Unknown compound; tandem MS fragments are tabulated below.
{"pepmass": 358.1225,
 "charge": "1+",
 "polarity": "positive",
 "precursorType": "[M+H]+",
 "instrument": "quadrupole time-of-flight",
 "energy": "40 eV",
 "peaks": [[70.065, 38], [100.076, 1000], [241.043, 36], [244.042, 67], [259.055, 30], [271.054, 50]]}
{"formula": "C18H19N3O3S", "smiles": "c1(CN2CCOCC2)nc2cc(-c3ccc(OC)cc3)sc2c(=O)[nH]1", "name": "6-(4-methoxyphenyl)-2-[(morpholin-4-yl)methyl]-3H,4H-thieno[3,2-d]pyrimidin-4-one"}
